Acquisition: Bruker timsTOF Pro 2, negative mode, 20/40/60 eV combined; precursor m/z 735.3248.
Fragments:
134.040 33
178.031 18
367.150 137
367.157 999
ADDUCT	[2M-H]-
FORMULA	C20H21FN4O2
RDBE	12
SMILES	O=C(Nc1cccnc1N1CCC(CO)CC1)c1cc2c(F)cccc2[nH]1
